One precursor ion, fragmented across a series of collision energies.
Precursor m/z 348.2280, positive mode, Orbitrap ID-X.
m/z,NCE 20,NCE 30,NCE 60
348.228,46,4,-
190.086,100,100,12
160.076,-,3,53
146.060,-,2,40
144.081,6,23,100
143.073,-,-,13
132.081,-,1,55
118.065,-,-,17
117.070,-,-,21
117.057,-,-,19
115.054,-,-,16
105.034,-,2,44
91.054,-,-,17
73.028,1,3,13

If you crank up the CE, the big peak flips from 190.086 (C11H12NO2+) to 144.081 (C10H10N+).
Which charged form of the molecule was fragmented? [M+H]+
What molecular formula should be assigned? C19H29N3O3
Report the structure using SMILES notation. CC(C)(O)CN1CCN(C(=O)c2ccccc2N2CCOCC2)CC1
